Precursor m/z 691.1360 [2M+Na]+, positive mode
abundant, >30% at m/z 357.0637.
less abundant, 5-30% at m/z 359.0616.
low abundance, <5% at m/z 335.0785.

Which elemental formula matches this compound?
C14H14N4O4S
Deduce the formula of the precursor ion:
C28H28N8NaO8S2+
What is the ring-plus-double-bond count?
10
Which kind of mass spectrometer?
Bruker timsTOF Pro 2
CE:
20 eV
CCS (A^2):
250.1
